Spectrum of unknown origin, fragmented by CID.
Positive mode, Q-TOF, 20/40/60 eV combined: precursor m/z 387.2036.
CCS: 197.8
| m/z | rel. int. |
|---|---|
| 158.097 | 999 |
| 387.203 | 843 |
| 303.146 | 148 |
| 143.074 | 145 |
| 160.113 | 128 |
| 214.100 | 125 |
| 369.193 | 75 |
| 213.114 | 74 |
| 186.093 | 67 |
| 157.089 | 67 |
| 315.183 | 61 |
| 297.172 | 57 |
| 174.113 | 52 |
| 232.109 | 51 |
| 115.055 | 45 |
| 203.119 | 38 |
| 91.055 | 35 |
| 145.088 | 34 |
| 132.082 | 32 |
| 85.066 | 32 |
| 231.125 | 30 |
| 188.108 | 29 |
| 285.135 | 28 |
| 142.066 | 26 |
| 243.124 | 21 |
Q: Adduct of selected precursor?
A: [M+H]+
Q: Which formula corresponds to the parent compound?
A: C20H26N4O4
Q: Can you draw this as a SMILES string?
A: Cc1ccc(-n2nnc(CC(=O)N(CCC(=O)O)C3CCOCC3)c2C)cc1
